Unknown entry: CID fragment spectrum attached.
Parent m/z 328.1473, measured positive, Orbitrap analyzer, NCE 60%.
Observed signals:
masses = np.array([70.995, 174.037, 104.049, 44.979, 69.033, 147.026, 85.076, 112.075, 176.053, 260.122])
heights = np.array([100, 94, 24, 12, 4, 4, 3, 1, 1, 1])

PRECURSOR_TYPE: [M+H]+
What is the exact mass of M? 327.1405
Formula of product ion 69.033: C4H5O+
For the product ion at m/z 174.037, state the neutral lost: C8H14N2O
Elemental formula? C18H21N3OS
Rings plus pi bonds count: 10
Predicted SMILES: C1CC1C(=O)N1CCN(Cc2csc(-c3ccccc3)n2)CC1
Proposed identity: 1-cyclopropanecarbonyl-4-[(2-phenyl-1,3-thiazol-4-yl)methyl]piperazine
